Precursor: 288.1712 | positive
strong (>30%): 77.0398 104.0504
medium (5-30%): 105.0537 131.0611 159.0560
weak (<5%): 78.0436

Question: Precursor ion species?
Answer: [M+H]+
Question: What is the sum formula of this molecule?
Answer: C16H21N3O2
Question: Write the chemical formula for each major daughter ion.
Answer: 159.0560 C9H7N2O+, 131.0611 C8H7N2+, 104.0504 C7H6N+, 77.0398 C6H5+
Question: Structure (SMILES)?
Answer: Cc1cc(C(=O)N2CCCC(C)(CO)C2)c2n[nH]cc2c1
Question: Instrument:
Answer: Bruker timsTOF Pro 2
Question: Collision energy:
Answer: 60 eV
Question: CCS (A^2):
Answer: 166.7
